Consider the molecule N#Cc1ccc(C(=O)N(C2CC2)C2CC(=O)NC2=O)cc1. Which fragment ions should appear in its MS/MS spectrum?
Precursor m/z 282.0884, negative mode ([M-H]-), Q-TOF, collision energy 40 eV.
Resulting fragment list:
Product m/z  height (%)  assignment
   102.0350         100      C7H4N-
   132.0461           3     C8H6NO-
   158.0610           6    C10H8NO-
   185.0717          14   C11H9N2O-
Collision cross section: 166.7
